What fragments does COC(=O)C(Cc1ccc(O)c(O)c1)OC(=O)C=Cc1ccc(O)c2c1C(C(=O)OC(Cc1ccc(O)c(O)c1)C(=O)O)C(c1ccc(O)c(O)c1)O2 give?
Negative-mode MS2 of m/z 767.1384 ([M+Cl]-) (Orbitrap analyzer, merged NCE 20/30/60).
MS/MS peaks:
321.0394, 1000 (C18H9O6-) | 295.0598, 272 | 185.0232, 221 | 293.0436, 213 | 109.0288, 188 | 339.0508, 180 (C18H11O7-)
